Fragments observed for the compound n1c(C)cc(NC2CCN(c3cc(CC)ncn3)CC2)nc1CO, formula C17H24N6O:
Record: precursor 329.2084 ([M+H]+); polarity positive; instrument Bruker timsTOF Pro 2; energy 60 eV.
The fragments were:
80.051 <0.09> <C5H6N+> / 94.053 <0.04> <C5H6N2+> / 107.061 <0.12> <C6H7N2+> / 108.069 <0.10> <C6H8N2+> / 109.077 <0.05> <C6H9N2+> / 121.064 <0.08> / 122.072 <0.07> <C6H8N3+> / 136.088 <1.00> <C7H10N3+> / 147.083 <0.06> / 148.087 <0.09> <C8H10N3+> /
162.103 <0.21> <C9H12N3+> / 190.134 <0.08> <C11H16N3+>
CCS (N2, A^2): 178.5
